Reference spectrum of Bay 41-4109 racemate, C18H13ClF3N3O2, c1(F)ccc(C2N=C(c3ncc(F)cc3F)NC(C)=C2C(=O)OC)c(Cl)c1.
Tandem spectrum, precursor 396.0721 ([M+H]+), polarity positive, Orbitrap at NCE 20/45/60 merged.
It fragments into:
[155.0059, 35], [160.0555, 89] (C10H7FN+), [160.0686, 69], [161.0636, 28] (C10H8FN+), [183.0010, 31], [188.0510, 100] (C11H7FNO+), [224.0280, 57], [396.0738, 29] (C18H14ClF3N3O2+)
